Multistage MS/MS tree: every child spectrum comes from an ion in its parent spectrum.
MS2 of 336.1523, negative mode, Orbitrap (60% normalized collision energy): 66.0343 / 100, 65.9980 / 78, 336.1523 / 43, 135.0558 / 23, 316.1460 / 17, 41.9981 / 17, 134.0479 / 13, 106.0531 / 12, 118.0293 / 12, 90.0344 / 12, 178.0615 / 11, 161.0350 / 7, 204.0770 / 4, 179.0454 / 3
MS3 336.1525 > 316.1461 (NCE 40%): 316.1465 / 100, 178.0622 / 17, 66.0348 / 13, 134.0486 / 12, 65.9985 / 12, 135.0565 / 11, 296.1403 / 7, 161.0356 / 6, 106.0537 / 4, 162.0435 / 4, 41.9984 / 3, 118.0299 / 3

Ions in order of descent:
C17H20F2N3O2- -(FH)-> C17H19FN3O2-
{"adduct": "[M-H]-", "formula": "C17H21F2N3O2", "smiles": "O=C(c1cnc(C2CC2)[nH]c1=O)N1C2CCC1CC(CC(F)F)C2"}
